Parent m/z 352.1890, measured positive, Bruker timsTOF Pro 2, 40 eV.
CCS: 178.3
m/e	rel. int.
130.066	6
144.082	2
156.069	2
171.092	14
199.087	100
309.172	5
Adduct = [M+H]+
Formula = C18H21N7O
Smiles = Cc1cc(C)n(-c2ccc(C(=O)N3CCCC(c4nnn[nH]4)C3)cc2)n1
Name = 1-[4-(3,5-dimethyl-1H-pyrazol-1-yl)benzoyl]-3-(1H-1,2,3,4-tetrazol-5-yl)piperidine
